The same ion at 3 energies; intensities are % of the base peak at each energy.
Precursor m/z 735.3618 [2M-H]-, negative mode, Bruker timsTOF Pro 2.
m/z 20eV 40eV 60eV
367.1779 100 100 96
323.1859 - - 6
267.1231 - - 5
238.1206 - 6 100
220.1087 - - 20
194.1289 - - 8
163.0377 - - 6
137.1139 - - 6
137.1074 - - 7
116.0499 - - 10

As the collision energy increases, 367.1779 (C20H23N4O3-) gives way to 238.1206 (C11H16N3O3-) as the dominant ion.
Question: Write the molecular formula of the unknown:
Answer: C20H24N4O3
Question: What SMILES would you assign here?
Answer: Cc1cc(C(=O)NC(Cc2c[nH]c3ccccc23)C(=O)O)nn1C(C)(C)C
